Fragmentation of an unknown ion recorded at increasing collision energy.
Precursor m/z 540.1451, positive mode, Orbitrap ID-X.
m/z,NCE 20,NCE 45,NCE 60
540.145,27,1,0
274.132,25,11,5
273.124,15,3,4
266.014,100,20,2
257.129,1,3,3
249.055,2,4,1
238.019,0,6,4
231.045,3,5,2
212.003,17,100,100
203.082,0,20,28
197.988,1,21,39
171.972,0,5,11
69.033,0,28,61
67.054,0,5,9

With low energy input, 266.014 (C13H10Cl2NO+) is the prominent product ion; with high energy input, 212.003 (C10H8Cl2N+) is.
adduct: [M+H]+
fragments: 273.124 C15H17N2O3+, 266.014 C13H10Cl2NO+, 212.003 C10H8Cl2N+, 203.082 C11H11N2O2+, 197.988 C9H6Cl2N+, 69.033 C4H5O+
formula: C28H27Cl2N3O4
smiles: Cn1cc(C(=O)O)c2ccc(N3CCC(OCc4c(-c5c(Cl)cccc5Cl)noc4C4CC4)CC3)cc21
